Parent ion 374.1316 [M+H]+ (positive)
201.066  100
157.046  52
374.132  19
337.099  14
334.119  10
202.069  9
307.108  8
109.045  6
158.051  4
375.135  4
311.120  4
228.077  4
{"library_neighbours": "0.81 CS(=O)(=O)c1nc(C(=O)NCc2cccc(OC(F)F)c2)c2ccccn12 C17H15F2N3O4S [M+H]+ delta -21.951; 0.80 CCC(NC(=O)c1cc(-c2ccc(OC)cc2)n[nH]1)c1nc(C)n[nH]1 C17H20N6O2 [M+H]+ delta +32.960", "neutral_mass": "373.1238", "candidate_formulas": "C19H17F2N3O3 (+1.4 ppm), C12H24ClN3O8 (-2.3 ppm), C17H22F2NO4P (-3.0 ppm), C11H21F6N3O2S (-4.1 ppm); 102 CHNOPSFCl formulas within 10 ppm", "formula": "C19H17F2N3O3", "fragments": "337.099 C19H14FN2O3+, 201.066 C11H9N2O2+, 157.046 C8H7F2O+", "groups": "amide, benzene ring, pyrazole", "smiles": "c1cccc(OC(F)F)c1CNC(=O)c1cc(=O)n(-c2ccc(C)cc2)[nH]1", "instrument": "Bruker timsTOF Pro 2", "collision_energy": "20 eV", "ccs": "190.6"}
